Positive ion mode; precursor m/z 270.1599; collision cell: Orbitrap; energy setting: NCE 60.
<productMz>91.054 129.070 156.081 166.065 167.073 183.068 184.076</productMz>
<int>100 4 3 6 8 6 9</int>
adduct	[M+H]+
neutral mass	269.1528
fragments	184.076 C12H10NO+, 183.068 C12H9NO+, 167.073 C12H9N+, 166.065 C12H8N+, 91.054 C7H7+
diagnostic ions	91.054 = benzyl/tropylium
formula	C16H19N3O
groups	amide, secondary amine, benzene ring, piperazine
smiles	O=C(c1cccn1Cc1ccccc1)N1CCNCC1
